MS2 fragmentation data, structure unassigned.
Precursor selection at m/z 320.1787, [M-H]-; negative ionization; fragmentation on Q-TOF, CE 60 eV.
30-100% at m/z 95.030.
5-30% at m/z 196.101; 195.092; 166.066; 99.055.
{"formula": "C17H24FN3O2", "smiles": "CC(NC(=O)CNC(=O)CN1CCCC1C)c1ccc(F)cc1"}
